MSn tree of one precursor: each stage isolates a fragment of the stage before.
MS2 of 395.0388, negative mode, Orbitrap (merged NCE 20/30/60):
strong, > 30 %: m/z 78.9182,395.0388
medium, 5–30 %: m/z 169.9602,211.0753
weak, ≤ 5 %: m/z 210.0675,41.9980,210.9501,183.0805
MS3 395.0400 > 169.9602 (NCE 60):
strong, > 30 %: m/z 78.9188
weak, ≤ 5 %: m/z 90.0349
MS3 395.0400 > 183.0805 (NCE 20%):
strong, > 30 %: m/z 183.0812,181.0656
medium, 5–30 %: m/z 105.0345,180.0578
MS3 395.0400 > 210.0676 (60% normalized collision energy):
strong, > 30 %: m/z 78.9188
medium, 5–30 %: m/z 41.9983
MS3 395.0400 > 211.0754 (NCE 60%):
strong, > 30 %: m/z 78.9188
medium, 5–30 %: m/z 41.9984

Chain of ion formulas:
C20H16BrN2O2- -(C14H11NO2)-> C6H5BrN-
C20H16BrN2O2- -(C7H5BrN2O)-> C13H11O-
C20H16BrN2O2- -(C6H6BrN2)-> C14H10O2-
C20H16BrN2O2- -(C6H5BrN2)-> C14H11O2-
How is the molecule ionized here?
[M-H]-
Anyone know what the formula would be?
C20H17BrN2O2
2D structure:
O=C(NNc1ccccc1Br)C(O)(c1ccccc1)c1ccccc1
